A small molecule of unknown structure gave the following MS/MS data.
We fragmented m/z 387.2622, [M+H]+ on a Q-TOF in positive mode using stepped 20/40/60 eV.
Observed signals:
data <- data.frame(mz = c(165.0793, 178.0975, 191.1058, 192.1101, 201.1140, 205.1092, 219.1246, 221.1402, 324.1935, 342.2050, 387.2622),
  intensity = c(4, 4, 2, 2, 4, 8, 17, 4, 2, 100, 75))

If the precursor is [M+H]+, then M = 387.2622 - 1.0073 = 386.2549 Da.
formula_candidates=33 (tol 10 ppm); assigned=C19H30N8O; error=+1.7 ppm; rdbe=9
Product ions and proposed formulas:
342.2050 C17H24N7O+, loss of dimethylamine or ethylamine (C2H7N)
221.1402 C11H17N4O+, loss of C8H14N4
219.1246 C11H15N4O+, loss of C8H16N4
205.1092 C10H13N4O+, loss of C9H18N4
201.1140 C11H13N4+, loss of C8H18N4O
178.0975 C9H12N3O+, loss of C10H19N5
165.0793 C7H9N4O+, loss of C12H22N4
The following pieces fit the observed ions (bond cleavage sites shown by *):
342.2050 *CC1CC(O)CN1c1cc(N2CCN(c3cnn(C)c3)CC2)ncn1
221.1402 *c1cc(N2CC(O)CC2CN(C)C)ncn1
219.1246 *c1cc(N2CC(O)CC2CN(C)C)ncn1
201.1140 *c1cc(N2CC(*)CC2CN(C)C)ncn1
Note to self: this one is CN(C)CC1CC(O)CN1c1cc(N2CCN(c3cnn(C)c3)CC2)ncn1, C19H30N8O.
